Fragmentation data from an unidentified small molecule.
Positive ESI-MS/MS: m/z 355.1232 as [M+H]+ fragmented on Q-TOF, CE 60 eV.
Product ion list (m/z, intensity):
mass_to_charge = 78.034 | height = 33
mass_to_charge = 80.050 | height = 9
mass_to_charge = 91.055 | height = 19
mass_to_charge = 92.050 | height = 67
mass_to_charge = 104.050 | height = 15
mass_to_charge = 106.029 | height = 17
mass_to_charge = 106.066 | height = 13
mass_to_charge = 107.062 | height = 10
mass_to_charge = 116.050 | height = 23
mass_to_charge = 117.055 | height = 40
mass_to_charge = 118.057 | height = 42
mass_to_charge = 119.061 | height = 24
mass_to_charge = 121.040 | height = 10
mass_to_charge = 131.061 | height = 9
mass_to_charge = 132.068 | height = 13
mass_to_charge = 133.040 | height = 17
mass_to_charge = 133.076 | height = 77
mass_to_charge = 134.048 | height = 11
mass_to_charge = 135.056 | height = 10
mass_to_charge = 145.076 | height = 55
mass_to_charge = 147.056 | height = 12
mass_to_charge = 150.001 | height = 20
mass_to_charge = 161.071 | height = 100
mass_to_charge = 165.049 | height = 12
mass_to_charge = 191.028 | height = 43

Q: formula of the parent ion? C18H19N4O2S+
Formula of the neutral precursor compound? C18H18N4O2S
Structure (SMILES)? Cc1nc2ccc(NC(=O)c3cccnc3N3CCOCC3)cc2s1
